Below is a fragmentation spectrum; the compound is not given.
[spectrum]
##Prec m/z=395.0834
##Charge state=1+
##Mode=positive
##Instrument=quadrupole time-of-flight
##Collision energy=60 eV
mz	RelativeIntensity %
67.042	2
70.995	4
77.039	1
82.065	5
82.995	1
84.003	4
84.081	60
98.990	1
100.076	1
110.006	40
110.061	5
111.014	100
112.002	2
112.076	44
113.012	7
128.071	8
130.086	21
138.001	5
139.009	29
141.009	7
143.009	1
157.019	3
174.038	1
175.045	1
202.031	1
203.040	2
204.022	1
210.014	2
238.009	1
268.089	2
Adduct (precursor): [M+H]+. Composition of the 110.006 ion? C5H4NS+. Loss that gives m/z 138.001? C12H16ClNO3. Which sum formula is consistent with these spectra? C18H19ClN2O4S. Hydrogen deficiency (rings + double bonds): 10. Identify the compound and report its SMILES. O=C(O)C1CCCN(C(=O)Cc2csc(COc3ccc(Cl)cc3)n2)C1.
